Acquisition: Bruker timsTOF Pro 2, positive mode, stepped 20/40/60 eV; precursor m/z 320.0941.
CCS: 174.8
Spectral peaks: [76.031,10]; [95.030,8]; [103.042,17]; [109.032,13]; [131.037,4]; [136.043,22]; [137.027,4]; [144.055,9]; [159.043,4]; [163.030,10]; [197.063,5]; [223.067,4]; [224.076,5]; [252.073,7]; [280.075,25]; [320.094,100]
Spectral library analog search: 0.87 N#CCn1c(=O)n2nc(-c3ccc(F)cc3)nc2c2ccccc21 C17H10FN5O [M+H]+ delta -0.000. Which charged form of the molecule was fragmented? [M+H]+. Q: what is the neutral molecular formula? C17H10FN5O. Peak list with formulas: 280.075 C15H9FN4O+; 95.030 C6H4F+. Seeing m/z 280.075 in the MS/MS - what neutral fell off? C2H2N. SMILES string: N#CCn1c(=O)n2nc(-c3cccc(F)c3)nc2c2ccccc21. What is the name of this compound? 2-[2-(3-fluorophenyl)-5-oxo-5H,6H-[1,2,4]triazolo[1,5-c]quinazolin-6-yl]acetonitrile.
